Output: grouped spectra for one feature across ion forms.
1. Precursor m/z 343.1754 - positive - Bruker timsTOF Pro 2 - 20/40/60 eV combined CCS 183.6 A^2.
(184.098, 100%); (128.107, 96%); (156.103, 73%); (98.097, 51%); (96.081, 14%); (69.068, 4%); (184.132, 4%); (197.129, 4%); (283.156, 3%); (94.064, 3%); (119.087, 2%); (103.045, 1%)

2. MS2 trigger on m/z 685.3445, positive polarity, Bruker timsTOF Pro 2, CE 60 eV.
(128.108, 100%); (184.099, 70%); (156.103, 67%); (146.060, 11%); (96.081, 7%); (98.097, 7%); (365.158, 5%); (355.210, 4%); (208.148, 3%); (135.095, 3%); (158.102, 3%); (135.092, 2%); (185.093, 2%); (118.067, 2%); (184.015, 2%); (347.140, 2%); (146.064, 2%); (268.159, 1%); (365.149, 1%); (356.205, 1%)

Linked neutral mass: 342.1681 from 343.1754 as [M+H]+, 342.1686 from 685.3445 as [2M+H]+
{"formula": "C18H22N4O3", "fragments": "from the [2M+H]+ precursor, 184.099 C9H14NO3+; 156.103 C8H14NO2+; 146.060 C9H8NO+; 128.108 C7H14NO+; 96.081 C6H10N+", "smiles": "COC1CCCCN(CC(=O)Nc2c[nH]nc2-c2ccccc2)C1=O"}
